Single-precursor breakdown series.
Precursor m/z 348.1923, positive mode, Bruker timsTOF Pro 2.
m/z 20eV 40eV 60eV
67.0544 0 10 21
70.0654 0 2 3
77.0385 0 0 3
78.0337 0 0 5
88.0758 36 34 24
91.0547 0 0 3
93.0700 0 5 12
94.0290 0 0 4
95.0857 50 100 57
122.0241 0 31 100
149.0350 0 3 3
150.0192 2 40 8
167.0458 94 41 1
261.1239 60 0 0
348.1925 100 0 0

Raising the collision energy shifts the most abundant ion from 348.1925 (C18H26N3O4+) to 122.0241 (C6H4NO2+).
{"adduct": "[M+H]+", "fragments": "261.1239 C14H17N2O3+, 167.0458 C7H7N2O3+, 150.0192 C7H4NO3+, 122.0241 C6H4NO2+, 95.0857 C7H11+, 93.0700 C7H9+, 88.0758 C4H10NO+, 67.0544 C5H7+", "formula": "C18H25N3O4", "smiles": "CC(NC(=O)c1ccc(C(=O)O)cn1)C1(N2CCOCC2)CCCC1"}
